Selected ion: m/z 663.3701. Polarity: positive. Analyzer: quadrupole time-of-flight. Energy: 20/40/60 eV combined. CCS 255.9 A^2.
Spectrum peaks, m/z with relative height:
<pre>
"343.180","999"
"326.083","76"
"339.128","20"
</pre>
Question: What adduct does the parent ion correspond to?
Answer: [2M+Na]+
Question: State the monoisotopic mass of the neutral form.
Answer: 320.1900
Question: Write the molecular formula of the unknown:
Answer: C18H25FN2O2
Question: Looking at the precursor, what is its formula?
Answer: C36H50F2N4NaO4+
Question: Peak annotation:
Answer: 343.180 C18H25FN2NaO2+
